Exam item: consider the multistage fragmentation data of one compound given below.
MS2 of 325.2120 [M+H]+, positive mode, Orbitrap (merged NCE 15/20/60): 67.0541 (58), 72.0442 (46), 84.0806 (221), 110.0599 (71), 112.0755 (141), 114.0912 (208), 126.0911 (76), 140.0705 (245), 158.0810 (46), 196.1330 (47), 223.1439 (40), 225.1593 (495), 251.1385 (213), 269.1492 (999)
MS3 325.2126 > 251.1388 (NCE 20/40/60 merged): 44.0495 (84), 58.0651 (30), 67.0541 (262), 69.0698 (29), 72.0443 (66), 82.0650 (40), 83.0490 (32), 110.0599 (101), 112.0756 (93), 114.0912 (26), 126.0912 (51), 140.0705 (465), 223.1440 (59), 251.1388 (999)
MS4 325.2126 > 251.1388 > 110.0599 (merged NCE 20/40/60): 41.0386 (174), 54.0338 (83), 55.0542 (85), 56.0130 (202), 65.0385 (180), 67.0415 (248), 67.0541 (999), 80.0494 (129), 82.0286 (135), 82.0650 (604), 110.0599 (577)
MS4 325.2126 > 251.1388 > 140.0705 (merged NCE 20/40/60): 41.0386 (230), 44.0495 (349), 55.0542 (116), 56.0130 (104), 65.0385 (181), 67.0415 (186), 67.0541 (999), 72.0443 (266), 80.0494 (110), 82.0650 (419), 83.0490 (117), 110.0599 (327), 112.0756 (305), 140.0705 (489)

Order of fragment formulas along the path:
C17H29N2O4+ -(C4H10O)-> C13H19N2O3+ -(C7H11NO2)-> C6H8NO+
C17H29N2O4+ -(C4H10O)-> C13H19N2O3+ -(C6H9NO)-> C7H10NO2+
Write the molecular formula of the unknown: C17H28N2O4
Which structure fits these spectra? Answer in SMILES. CC(C)(C)OC(=O)N1CCCC(C(=O)N2CC3COCC3C2)C1
